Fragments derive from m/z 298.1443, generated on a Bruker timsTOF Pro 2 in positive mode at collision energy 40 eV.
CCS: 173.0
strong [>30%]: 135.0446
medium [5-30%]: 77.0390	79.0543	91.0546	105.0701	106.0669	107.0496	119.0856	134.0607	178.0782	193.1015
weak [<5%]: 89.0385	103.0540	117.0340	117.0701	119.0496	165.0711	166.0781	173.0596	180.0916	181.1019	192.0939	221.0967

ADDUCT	[M+H]+
FORMULA	C18H19NO3
SMILES	Cc1cccc(CCC(=O)NCc2cccc(C(=O)O)c2)c1
